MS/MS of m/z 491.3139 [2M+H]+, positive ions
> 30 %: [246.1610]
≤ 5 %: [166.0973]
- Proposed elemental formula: C14H19N3O
- What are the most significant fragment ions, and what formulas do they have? 246.1610 C14H20N3O+
- Groups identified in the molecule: amide, pyrazole
- Identify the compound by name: N-{bicyclo[3.1.0]hexan-3-yl}-4,5,6,7-tetrahydro-1H-indazole-6-carboxamide
- Elucidated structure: C1CC(C(=O)NC2CC3CC3C2)Cc2[nH]ncc21
- MS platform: Bruker timsTOF Pro 2
- CE: 20 eV
- CCS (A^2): 228.3
